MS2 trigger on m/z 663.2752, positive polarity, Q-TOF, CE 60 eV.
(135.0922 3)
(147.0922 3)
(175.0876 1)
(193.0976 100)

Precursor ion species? [2M+H]+. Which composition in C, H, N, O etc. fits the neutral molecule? C17H18FN3O3. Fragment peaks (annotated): 193.0976 C10H13N2O2+. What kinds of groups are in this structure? amide, alcohol, aniline nitrogen, benzene ring, aryl fluoride. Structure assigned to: N-(3-fluorophenyl)-2-{[3-(2-hydroxyacetamido)phenyl]amino}propanamide. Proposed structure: C(C)(Nc1cccc(NC(=O)CO)c1)C(=O)Nc1cccc(F)c1.
